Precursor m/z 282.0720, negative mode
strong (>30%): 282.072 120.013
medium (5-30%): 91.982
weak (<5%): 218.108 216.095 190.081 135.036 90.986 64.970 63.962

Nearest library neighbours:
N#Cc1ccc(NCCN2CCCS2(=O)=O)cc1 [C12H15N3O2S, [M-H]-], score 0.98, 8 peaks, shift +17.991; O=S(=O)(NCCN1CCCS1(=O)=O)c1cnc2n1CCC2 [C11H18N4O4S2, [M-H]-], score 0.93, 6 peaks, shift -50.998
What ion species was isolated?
[M-H]-
Formula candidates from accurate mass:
C12H14FN3O2S (+0.7 ppm), C11H19ClFNO2S (-5.8 ppm), C7H17N5O3S2 (+7.0 ppm), C8H14FN3O7 (-8.1 ppm), C14H12F3NO2 (-9.7 ppm); 31 CHNOPSFCl formulas within 10 ppm
Which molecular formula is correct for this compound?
C12H14FN3O2S
What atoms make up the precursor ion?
C12H13FN3O2S-
Structural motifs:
aniline nitrogen, nitrile, sulfonamide, benzene ring, aryl fluoride
What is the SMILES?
N#Cc1ccc(NCCN2CCCS2(=O)=O)c(F)c1
MS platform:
Bruker timsTOF Pro 2
Collision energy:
20 eV
CCS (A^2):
159.6
